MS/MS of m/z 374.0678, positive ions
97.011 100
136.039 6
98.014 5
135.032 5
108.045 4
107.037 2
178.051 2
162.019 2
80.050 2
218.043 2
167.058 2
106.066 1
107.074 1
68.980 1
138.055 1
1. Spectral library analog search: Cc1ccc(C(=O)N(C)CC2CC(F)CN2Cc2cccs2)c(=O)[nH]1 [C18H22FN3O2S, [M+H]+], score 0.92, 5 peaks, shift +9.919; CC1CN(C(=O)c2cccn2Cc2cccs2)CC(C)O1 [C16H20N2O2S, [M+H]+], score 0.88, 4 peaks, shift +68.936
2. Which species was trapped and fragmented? [M+H]+
3. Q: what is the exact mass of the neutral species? 373.0596
4. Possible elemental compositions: C16H13Cl2N7 (-1.1 ppm), C18H16Cl2F3N (-1.8 ppm), C16H14F3NO4S (+2.6 ppm), C16H17F2NO3S2 (-3.4 ppm); 143 CHNOPSFCl formulas within 10 ppm
5. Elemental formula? C16H14F3NO4S
6. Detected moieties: ester; amide; methoxy; benzene ring; thiophene; trifluoromethyl
7. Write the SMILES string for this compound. COC(=O)c1ccc(NC(=O)Cc2ccsc2)c(OCC(F)(F)F)c1
8. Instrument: Bruker timsTOF Pro 2
9. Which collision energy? 60 eV
10. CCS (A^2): 181.8
